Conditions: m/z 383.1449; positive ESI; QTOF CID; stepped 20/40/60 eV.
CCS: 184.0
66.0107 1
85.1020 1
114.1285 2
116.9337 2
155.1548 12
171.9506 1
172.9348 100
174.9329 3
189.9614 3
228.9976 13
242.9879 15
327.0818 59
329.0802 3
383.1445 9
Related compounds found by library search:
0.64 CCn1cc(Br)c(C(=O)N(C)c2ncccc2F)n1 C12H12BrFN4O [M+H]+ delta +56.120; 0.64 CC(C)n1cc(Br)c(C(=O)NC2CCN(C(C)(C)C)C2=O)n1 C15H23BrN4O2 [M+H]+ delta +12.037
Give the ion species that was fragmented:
[M+H]+
If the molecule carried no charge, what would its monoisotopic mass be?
382.1368
Chemical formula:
C17H27BrN4O
Assign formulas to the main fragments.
327.0818 C13H20BrN4O+; 242.9879 C7H8BrN4O+; 228.9976 C8H10BrN2O+; 172.9348 C4H2BrN2O+; 155.1548 C9H19N2+
List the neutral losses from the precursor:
C4H8 (butene) to 327.0818
Chemical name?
4-bromo-1-tert-butyl-N-(2-cyanoethyl)-N-(2-ethylbutyl)-1H-pyrazole-3-carboxamide
Structure, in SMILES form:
n1(C(C)(C)C)cc(Br)c(C(=O)N(CCC#N)CC(CC)CC)n1
